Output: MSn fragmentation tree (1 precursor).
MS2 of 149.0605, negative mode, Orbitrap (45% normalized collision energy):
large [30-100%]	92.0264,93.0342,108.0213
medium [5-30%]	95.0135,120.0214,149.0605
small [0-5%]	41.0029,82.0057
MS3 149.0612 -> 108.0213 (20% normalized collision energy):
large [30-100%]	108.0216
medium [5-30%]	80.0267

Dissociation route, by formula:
C9H9O2- -(C3H5)-> C6H4O2-
Question: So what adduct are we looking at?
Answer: [M-H]-
Question: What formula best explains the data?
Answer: C9H10O2
Question: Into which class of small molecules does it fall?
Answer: Organooxygen compounds / Carbonyl compounds
Question: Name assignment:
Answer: 4'-Hydroxypropiophenone
Question: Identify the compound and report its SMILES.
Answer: CCC(=O)c1ccc(O)cc1
